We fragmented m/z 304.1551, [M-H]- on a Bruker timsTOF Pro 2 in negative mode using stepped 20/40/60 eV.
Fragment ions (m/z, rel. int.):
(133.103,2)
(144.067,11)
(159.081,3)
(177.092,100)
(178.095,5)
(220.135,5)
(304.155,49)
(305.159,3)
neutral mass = 305.1627
precursor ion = C17H22NO4-
fragments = 220.135 C13H18NO2-; 159.081 C11H11O-; 144.067 C6H10NO3-
formula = C17H23NO4
rdbe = 7
groups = carboxylic acid, amide, benzene ring, morpholine
smiles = Cc1ccccc1C(C)CC(=O)N1CCOC(CC(=O)O)C1
